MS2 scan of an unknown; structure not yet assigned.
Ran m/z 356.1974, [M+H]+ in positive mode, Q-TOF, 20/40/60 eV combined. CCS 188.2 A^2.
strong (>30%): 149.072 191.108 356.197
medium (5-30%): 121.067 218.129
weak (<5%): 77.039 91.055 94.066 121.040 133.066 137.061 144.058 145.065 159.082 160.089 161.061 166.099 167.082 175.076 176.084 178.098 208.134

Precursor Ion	C20H26N3O3+
Fragments	218.129 C12H16N3O+; 191.108 C12H15O2+; 149.072 C8H9N2O+
Diagnostic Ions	91.055 = benzyl/tropylium
Formula	C20H25N3O3
Rdbe	10
Groups	amide; methoxy; benzene ring; pyrrolidine; pyrazole
Smiles	COc1ccc(OC)c(C2CCCN2C(=O)c2[nH]nc3c2CCCC3)c1
